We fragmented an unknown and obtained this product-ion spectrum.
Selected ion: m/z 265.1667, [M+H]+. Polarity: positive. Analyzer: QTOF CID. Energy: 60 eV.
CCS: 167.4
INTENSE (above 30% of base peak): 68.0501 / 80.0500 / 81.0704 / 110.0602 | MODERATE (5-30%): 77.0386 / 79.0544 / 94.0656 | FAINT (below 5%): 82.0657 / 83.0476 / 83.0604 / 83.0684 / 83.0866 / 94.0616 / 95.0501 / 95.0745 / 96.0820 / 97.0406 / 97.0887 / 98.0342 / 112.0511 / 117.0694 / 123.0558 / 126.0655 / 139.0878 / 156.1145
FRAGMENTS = 156.1145 C7H14N3O+; 112.0511 C4H6N3O+; 110.0602 C6H8NO+; 94.0656 C6H8N+; 83.0604 C4H7N2+; 80.0500 C5H6N+; 68.0501 C4H6N+
FORMULA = C13H20N4O2
SMILES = Cc1noc(C)c1CNc1nnc(CCC(C)C)o1
NAME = N-[(3,5-dimethyl-1,2-oxazol-4-yl)methyl]-5-(3-methylbutyl)-1,3,4-oxadiazol-2-amine
